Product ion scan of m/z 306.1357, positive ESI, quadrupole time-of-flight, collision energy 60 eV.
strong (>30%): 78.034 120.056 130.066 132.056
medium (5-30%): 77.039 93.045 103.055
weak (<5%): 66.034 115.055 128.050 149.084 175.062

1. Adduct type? [M+H]+
2. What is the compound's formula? C17H15N5O
3. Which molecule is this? 2-(1H-indol-3-yl)-N-({[1,2,4]triazolo[4,3-a]pyridin-3-yl}methyl)acetamide
4. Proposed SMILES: O=C(Cc1c[nH]c2ccccc12)NCc1nnc2ccccn12
